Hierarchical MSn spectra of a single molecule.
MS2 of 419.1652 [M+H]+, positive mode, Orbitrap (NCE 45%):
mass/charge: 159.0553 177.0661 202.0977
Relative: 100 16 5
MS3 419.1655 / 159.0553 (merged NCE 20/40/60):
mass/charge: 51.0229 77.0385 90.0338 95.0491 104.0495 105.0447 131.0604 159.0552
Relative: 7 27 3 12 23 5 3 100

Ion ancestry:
C22H23N6OS+, minus C13H16N4S gives C9H7N2O+
{"formula": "C22H22N6OS", "smiles": "Cc1csc(-c2ccc(N3CCN(C(=O)c4nn(C)c5ccccc45)CC3)nc2)n1", "name": "1-METHYL-3-{4-[5-(4-METHYL-1,3-THIAZOL-2-YL)PYRIDIN-2-YL]PIPERAZINE-1-CARBONYL}-1H-INDAZOLE"}
